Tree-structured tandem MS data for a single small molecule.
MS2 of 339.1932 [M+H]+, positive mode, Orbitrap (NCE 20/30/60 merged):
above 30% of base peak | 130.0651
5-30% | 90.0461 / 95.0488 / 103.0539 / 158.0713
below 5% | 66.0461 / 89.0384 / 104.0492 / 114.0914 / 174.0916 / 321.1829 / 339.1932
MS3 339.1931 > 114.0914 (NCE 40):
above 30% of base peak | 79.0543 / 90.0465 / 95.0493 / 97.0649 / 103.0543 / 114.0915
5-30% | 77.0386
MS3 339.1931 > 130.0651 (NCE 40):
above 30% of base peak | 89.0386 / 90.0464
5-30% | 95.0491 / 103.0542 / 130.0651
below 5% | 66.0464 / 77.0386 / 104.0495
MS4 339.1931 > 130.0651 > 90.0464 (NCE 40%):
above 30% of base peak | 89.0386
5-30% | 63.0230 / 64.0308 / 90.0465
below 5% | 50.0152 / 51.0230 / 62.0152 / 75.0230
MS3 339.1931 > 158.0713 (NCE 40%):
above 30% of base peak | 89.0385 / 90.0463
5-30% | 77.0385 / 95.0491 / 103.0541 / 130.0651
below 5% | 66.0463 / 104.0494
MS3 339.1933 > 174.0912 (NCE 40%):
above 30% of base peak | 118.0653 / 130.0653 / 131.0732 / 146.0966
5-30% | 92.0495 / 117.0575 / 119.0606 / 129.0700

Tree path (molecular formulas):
C18H23N6O+ -(C12H11N5)-> C6H12NO+
C18H23N6O+ -(C9H15N5O)-> C9H8N+ -(C2H2N)-> C7H6+
C18H23N6O+ -(C9H15N3O)-> C9H8N3+
C18H23N6O+ -(C7H11N5)-> C11H12NO+
Which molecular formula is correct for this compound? C18H22N6O. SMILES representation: OC1CC(Cn2cccn2)CC1NCc1ccc(-n2ccnn2)cc1.
